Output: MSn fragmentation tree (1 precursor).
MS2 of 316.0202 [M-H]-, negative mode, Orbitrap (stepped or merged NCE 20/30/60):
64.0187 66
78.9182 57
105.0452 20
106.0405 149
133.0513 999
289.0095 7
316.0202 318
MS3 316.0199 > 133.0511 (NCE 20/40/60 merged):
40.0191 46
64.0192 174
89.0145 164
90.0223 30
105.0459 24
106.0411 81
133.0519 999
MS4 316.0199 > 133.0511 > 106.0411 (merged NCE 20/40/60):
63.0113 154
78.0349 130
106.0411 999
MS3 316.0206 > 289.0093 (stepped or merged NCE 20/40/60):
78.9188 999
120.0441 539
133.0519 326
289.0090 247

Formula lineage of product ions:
C13H11BrN5- -(C7H6BrN)-> C6H5N4- -(CHN)-> C5H4N3-
C13H11BrN5- -(CHN)-> C12H10BrN4-
FORMULA: C13H12BrN5
SMILES: Cc1nnc2ccc(NCc3ccc(Br)cc3)nn12
